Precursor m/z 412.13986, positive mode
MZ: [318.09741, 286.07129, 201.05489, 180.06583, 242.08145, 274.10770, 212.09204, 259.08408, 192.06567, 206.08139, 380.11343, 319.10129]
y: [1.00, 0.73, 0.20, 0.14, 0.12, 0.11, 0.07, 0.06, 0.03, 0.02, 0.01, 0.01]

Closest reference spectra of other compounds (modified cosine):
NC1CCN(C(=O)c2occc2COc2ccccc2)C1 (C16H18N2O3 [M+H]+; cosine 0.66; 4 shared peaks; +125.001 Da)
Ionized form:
[M+H]+
Which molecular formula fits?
C22H21NO7
Chemical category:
Benzenoids > Benzene and substituted derivatives > Anilides
SMILES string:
COC(=O)c1cc(OC)c(OC)cc1NC(=O)c1ccoc1COc1ccccc1
MS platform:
Orbitrap ID-X
Collision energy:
15% (normalized)
